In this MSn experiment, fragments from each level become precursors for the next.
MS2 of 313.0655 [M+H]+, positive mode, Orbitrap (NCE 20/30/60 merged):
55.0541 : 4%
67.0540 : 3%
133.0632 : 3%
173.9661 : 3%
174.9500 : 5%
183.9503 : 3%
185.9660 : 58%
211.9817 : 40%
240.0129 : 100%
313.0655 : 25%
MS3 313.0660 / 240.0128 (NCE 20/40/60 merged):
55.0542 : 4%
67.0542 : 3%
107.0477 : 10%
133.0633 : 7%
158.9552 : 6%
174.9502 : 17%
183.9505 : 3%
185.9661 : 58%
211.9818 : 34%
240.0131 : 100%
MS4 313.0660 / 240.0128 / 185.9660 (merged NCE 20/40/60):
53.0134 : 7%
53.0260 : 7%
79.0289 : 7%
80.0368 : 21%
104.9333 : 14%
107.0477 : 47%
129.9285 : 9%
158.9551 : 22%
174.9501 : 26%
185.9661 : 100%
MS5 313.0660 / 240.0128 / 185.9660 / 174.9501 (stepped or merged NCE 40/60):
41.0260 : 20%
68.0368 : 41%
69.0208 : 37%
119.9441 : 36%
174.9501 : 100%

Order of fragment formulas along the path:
C12H18BrN4O+, minus C3H7NO gives C9H11BrN3+, minus C4H6 gives C5H5BrN3+
Question: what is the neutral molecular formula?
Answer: C12H17BrN4O
Question: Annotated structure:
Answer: CC(=O)N(C)C1CCN(c2ncc(Br)cn2)CC1
Question: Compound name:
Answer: N-[1-(5-bromopyrimidin-2-yl)piperidin-4-yl]-N-methylacetamide
